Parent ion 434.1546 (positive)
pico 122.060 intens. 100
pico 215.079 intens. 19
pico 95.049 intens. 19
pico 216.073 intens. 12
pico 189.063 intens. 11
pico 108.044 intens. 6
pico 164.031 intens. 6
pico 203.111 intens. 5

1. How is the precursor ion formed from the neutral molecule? [M+H]+
2. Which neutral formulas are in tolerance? C19H18F3N7O2 (-0.2 ppm), C12H27N5O10S (-1.2 ppm), C16H25ClFN7O2S (+2.4 ppm), C17H23F3N5O3P (-4.0 ppm), C20H27F3NO2PS (+4.9 ppm); 97 CHNOPSFCl formulas within 5 ppm
3. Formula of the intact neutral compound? C19H18F3N7O2
4. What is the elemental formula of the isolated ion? C19H19F3N7O2+
5. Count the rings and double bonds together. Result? 13
6. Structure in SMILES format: COc1ccc(-n2nnc(C(=O)N3CCN(c4ccc(C(F)(F)F)cn4)CC3)n2)cc1
7. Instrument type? Orbitrap ID-X
8. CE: NCE 60%
